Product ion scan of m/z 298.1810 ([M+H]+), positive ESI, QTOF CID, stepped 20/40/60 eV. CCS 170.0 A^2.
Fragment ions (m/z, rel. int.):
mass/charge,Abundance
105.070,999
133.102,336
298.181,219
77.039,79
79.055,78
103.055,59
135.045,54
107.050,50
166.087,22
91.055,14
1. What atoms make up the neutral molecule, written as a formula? C19H23NO2
2. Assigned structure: c1(C(=O)O)ccc(CN(C)C(C)Cc2ccc(C)cc2)cc1
